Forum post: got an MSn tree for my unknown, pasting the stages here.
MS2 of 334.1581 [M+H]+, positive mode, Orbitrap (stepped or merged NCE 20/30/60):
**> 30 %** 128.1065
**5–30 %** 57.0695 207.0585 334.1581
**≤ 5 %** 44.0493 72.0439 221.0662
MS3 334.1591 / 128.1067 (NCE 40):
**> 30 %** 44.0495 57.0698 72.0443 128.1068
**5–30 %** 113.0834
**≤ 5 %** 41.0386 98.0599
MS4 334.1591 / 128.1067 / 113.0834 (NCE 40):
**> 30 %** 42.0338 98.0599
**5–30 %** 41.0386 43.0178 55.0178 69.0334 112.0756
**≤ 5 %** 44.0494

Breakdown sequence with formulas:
C17H24N3O2S+, minus C10H10N2OS gives C7H14NO+, minus CH3 gives C6H11NO+
FORMULA: C17H23N3O2S
SMILES: COc1ccc(-c2cnc(SCCNC(=O)C(C)(C)C)[nH]2)cc1
